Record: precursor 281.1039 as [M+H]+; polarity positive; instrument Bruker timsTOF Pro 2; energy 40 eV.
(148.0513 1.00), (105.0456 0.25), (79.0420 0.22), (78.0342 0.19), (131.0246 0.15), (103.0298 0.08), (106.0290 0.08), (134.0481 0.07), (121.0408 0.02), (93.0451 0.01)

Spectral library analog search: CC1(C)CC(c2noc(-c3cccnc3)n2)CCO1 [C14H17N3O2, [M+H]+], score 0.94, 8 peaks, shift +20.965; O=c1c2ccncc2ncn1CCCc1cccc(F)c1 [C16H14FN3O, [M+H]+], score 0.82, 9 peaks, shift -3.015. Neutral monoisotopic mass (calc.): 280.0960. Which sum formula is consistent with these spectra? C15H12N4O2. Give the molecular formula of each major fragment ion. 106.0290 C6H4NO+; 105.0456 C6H5N2+; 103.0298 C6H3N2+; 79.0420 C5H5N+; 78.0342 C5H4N+. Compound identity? N-[4-(4-methylphenyl)-1,2,5-oxadiazol-3-yl]pyridine-3-carboxamide. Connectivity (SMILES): Cc1ccc(-c2nonc2NC(=O)c2cccnc2)cc1.
